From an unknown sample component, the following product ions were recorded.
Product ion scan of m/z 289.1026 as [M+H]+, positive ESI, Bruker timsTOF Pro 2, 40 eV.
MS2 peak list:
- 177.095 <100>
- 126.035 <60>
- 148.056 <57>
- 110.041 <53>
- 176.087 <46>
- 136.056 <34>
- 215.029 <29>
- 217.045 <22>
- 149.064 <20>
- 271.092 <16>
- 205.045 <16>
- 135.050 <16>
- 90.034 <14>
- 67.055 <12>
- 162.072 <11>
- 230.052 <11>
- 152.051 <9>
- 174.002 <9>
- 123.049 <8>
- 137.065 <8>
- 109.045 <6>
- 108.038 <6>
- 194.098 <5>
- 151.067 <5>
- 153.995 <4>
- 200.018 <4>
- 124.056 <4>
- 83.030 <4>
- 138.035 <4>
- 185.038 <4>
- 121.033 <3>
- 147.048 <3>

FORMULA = C12H17FN2O3S
GROUPS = alcohol, aniline nitrogen, sulfonamide, benzene ring, aryl fluoride
SMILES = c1cc(NC2CCCC2O)c(F)cc1S(=O)(=O)NC
